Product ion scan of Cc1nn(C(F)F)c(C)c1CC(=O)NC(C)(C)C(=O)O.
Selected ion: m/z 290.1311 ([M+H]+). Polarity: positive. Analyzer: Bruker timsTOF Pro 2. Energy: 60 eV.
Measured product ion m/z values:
94.065 | 3 "C6H8N+"
95.060 | 3 "C5H7N2+"
98.040 | 3
104.031 | 4
108.069 | 3 "C6H8N2+"
109.076 | 100 "C6H9N2+"
112.056 | 3 "C6H7FN+"
118.047 | 4
119.058 | 4 "C7H7N2+"
137.071 | 2 "C7H9N2O+"
139.067 | 6 "C7H8FN2+"
159.074 | 20 "C7H9F2N2+"
Collision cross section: 166.1
